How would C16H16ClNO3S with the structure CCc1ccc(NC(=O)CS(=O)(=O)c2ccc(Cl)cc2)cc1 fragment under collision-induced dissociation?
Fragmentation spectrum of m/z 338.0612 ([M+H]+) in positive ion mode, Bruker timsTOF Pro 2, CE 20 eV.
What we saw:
strong (>30%): 122.0971 [C8H12N+] 320.0518 [C16H15ClNO2S+] 338.0625 [C16H17ClNO3S+]
medium (5-30%): 145.0895 [C10H11N+] 174.9626 [C6H4ClO2S+]
weak (<5%): 94.0658 [C6H8N+] 158.9672 [C6H4ClOS+] 163.1000 [C10H13NO+]
CCS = 180.7
